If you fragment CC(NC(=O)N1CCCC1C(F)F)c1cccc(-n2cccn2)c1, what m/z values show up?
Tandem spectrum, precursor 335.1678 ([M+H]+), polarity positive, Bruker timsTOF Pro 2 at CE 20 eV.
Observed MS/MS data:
BIG PEAKS [over 30%]: [122.0785 [C5H10F2N+] / 214.0981 [C12H12N3O+]]
MID-SIZE PEAKS [5 to 30%]: [171.0924 [C8H12FN2O+] / 335.1683 [C17H21F2N4O+]]
SMALL PEAKS [up to 5%]: [165.0845 [C6H11F2N2O+]]
